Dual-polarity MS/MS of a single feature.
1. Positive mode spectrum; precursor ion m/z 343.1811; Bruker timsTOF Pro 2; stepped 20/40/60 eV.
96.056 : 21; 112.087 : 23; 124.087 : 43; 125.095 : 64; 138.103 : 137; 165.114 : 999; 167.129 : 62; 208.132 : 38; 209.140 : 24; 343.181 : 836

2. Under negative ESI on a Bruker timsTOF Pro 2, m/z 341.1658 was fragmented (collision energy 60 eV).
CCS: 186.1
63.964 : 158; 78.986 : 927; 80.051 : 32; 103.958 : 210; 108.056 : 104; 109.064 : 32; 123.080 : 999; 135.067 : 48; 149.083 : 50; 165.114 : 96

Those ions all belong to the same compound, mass 342.1738 from 343.1811 as [M+H]+; 342.1731 from 341.1658 as [M-H]-.
1. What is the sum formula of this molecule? C15H26N4O3S
2. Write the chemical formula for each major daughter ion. from the [M-H]- precursor, 165.114 C8H13N4-, 108.056 C5H6N3-, 103.958 C2O3S-, 78.986 CH3O2S-, 63.964 O2S-
3. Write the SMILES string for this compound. CC(C)CCS(=O)(=O)CC(=O)N1CCn2c(nnc2C(C)C)C1
4. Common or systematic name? 2-(3-methylbutanesulfonyl)-1-[3-(propan-2-yl)-5H,6H,7H,8H-[1,2,4]triazolo[4,3-a]pyrazin-7-yl]ethan-1-one
